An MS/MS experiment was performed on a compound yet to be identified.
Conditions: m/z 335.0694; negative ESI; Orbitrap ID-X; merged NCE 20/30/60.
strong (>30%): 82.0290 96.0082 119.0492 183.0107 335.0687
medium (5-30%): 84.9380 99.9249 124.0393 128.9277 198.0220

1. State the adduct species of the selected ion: [M-H]-
2. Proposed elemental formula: C15H16N2O5S
3. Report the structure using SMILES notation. CC(=O)c1cccc(S(=O)(=O)N2CC(N3C(=O)CCC3=O)C2)c1
